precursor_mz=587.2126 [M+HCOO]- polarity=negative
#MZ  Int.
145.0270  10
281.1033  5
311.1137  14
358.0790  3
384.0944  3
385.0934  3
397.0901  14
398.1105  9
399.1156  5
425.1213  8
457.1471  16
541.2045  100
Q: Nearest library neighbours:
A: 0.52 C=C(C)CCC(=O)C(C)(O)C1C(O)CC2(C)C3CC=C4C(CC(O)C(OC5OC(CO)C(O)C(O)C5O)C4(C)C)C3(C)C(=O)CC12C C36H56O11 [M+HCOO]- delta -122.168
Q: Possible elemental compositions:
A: C29H33F2N2O4P (-0.4 ppm), C28H29F3N4O4 (+0.6 ppm), C22H37ClF6N2O2S (-4.5 ppm); 234 CHNOPSFCl formulas within 5 ppm
Q: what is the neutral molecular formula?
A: C28H29F3N4O4
Q: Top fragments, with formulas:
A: 541.2045 C28H28F3N4O4-; 145.0270 C7H4F3-
Q: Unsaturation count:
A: 15
Q: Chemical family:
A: Bipyridines and oligopyridines
Q: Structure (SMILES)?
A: Cc1ncc(NC(=O)c2cccc(C(F)(F)F)c2)cc1-c1cnc(OC2CCOCC2)c(N2CCOCC2)c1
Q: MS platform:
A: Orbitrap ID-X
Q: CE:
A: NCE 15/20/60 merged
